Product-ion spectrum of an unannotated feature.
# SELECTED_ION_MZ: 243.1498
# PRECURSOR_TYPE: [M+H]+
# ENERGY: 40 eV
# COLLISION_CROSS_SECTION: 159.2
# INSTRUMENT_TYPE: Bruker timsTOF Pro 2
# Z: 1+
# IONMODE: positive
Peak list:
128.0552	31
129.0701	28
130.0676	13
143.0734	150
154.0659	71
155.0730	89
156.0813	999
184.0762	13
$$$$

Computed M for [M+H]+: 243.1498 - 1.0073 = 242.1425
Of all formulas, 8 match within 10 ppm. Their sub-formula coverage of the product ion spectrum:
C7H20ClFN6 +1.3 ppm, 1%
C15H18N2O +2.5 ppm, 97%
C8H15FN8 +8.9 ppm, 98%
Coverage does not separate C15H18N2O from C8H15FN8; the formula is C15H18N2O (+2.5 ppm, RDBE 8).
Major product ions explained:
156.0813 C11H10N+, loss of C4H9NO
155.0730 C11H9N+, loss of C4H10NO
154.0659 C11H8N+, loss of C4H11NO
143.0734 C10H9N+, loss of C5H10NO
Fragment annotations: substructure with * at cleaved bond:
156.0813 *CCc1ccnc2ccccc12
155.0730 *CCc1ccnc2ccccc12
154.0659 *CCc1ccnc2ccccc12
143.0734 *Cc1ccnc2ccccc12
It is N-propyl-3-(quinolin-4-yl)propanamide, C15H18N2O; SMILES string CCCNC(=O)CCc1ccnc2ccccc12.
